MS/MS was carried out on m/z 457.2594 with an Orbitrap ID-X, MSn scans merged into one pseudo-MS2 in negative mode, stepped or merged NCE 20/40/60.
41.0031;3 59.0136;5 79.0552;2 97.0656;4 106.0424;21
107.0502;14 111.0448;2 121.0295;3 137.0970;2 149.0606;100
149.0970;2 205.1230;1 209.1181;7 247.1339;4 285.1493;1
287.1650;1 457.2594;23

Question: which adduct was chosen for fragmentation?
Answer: [M-H]-
Question: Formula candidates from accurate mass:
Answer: C27H38O6 (-0.4 ppm), C16H40ClN8O3P (+3.8 ppm), C21H43ClO8 (+4.4 ppm), C25H43FO2S2 (-4.7 ppm); 54 CHNOPSFCl formulas within 5 ppm
Question: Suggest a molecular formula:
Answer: C27H38O6
Question: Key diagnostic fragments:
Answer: 59.0136 = acetate or sugar cross-ring ion
Question: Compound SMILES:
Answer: CC(CCC(=O)O)C1CC(=O)C2(C)C3=C(C(=O)CC12C)C1(C)CCC(=O)C(C)(C)C1CC3O
Question: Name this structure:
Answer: lucidenic acid A
Question: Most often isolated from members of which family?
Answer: Ganodermataceae
